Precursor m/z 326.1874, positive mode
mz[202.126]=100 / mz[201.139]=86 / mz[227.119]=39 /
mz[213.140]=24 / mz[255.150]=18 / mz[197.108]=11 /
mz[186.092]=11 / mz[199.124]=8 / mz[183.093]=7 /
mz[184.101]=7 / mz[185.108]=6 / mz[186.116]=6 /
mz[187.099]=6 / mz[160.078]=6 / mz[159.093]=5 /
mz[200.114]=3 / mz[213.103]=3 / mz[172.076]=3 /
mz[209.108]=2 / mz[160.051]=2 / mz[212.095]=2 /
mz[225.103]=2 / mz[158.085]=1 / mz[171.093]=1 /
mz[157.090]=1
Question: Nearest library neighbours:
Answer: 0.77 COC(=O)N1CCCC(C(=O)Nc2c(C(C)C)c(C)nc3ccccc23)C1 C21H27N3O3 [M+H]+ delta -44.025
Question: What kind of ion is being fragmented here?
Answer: [M+H]+
Question: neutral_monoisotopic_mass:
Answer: 325.1790
Question: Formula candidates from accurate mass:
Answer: C16H24FN3O3 (-0.1 ppm), C19H23N3O2 (+3.4 ppm), C9H21F2N9O2 (+4.6 ppm); 26 CHNOPSFCl formulas within 10 ppm
Question: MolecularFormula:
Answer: C19H23N3O2
Question: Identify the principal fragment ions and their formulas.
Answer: 255.150 C16H19N2O+; 227.119 C14H15N2O+; 213.140 C14H17N2+; 201.139 C13H17N2+; 199.124 C13H15N2+; 197.108 C13H13N2+; 184.101 C12H12N2+; 183.093 C12H11N2+
Question: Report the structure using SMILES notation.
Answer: CC(=O)N1CC(C(=O)Nc2c(C(C)C)c(C)nc3ccccc23)C1
Question: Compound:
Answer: 1-acetyl-N-[2-methyl-3-(propan-2-yl)quinolin-4-yl]azetidine-3-carboxamide
Question: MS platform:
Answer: Bruker timsTOF Pro 2
Question: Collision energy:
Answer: 40 eV
Question: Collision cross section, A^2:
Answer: 180.4
